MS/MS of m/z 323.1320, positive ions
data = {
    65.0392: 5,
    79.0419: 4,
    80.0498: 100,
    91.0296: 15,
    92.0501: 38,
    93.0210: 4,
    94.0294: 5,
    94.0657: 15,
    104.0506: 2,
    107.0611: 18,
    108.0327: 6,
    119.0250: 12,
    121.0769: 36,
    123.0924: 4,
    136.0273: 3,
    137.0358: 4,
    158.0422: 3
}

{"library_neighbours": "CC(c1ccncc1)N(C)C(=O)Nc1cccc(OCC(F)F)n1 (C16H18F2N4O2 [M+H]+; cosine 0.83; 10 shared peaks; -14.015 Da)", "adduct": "[M+H]+", "formula": "C15H16F2N4O2", "precursor_ion": "C15H17F2N4O2+", "groups": "urea; pyridine", "smiles": "CN(Cc1ccncc1)C(=O)Nc1cccc(OCC(F)F)n1", "name": "1-[6-(2,2-difluoroethoxy)pyridin-2-yl]-3-methyl-3-[(pyridin-4-yl)methyl]urea", "instrument": "Bruker timsTOF Pro 2", "collision_energy": "60 eV", "ccs": "173.6"}
